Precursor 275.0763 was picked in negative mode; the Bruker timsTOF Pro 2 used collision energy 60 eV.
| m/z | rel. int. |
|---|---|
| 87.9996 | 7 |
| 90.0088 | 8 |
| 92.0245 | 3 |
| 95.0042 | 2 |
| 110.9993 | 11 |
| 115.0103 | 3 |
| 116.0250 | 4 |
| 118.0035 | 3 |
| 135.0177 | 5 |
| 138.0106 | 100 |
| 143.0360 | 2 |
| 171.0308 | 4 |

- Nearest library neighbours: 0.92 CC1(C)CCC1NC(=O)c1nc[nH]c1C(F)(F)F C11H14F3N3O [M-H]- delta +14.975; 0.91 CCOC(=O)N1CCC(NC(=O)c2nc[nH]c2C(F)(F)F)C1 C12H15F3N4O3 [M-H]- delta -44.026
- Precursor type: [M-H]-
- Monoisotopic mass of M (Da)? 276.0834
- Give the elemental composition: C10H11F3N4O2
- Annotated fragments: 171.0308 C8H3N4O-, 138.0106 C5HFN3O-, 135.0177 C4H2F3N2-, 116.0250 C6H2N3-, 92.0245 C4H2N3-, 90.0088 C4N3-
- SMILES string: CN1CC(NC(=O)c2nc[nH]c2C(F)(F)F)CC1=O
